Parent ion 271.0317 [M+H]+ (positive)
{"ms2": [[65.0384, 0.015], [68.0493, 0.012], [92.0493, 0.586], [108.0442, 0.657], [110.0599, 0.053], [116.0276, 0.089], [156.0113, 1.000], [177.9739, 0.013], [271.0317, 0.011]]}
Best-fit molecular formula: C9H10N4O2S2
Annotated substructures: aniline nitrogen; sulfonamide; benzene ring
Structure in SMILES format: c1cc(S(=O)(=O)Nc2nnc(C)s2)ccc1N
Compound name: sulfamethizole
Instrument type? Orbitrap ID-X
Energy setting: NCE 30%
